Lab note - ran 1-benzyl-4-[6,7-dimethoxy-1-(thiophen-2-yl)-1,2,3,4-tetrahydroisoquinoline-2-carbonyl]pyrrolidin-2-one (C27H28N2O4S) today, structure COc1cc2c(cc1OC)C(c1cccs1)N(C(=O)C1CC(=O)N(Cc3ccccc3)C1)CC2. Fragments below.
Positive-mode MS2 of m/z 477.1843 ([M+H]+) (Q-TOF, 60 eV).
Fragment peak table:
strong (>30%): 91.055 [C7H7+] 192.103 [C11H14NO2+]
medium (5-30%): 131.074 [C9H9N+] 148.076 [C9H10NO+] 176.071 [C10H10NO2+] 177.079 [C10H11NO2+] 225.092
weak (<5%): 97.011 [C5H5S+] 159.069 [C10H9NO+] 161.084 [C10H11NO+] 165.092 [C10H13O2+] 182.073 210.068 211.076 226.098 228.062
